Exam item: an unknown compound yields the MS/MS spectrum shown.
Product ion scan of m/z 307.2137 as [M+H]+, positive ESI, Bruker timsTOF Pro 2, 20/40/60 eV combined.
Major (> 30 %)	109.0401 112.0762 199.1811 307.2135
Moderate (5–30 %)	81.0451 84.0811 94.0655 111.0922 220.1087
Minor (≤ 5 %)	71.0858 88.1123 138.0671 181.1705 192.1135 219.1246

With [M+H]+ as the ion type, we get M = 307.2137 - 1.0073 = 306.2064.
Formula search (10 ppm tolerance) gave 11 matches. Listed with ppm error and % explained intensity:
C16H26N4O2 +2.8 ppm, 100%
C11H27ClN8 +5.6 ppm, 75%
C9H23FN10O +7.8 ppm, 57%
Since C16H26N4O2 explains more fragment intensity than any rival, it was chosen (+2.8 ppm, RDBE 6).
Interpretation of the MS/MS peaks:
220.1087 C11H14N3O2+, loss of C5H13N
199.1811 C11H23N2O+, loss of C5H4N2O
112.0762 C6H10NO+, loss of C10H17N3O
111.0922 C6H11N2+, loss of C10H16N2O2
109.0401 C5H5N2O+, loss of C11H22N2O
84.0811 C5H10N+, loss of C11H17N3O2; tetrahydropyridinium (piperidine type)
81.0451 C4H5N2+, loss of C12H22N2O2
Matched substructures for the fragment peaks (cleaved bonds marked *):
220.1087 *C(=O)C1CCN(C(=O)c2c[nH]c(C)n2)CC1
199.1811 *N1CCC(C(=O)NC(C)C(C)C)CC1
112.0762 *C(=O)NC(C)C(C)C
109.0401 *C(=O)c1c[nH]c(C)n1
All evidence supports C16H26N4O2 with the connectivity Cc1nc(C(=O)N2CCC(C(=O)NC(C)C(C)C)CC2)c[nH]1.
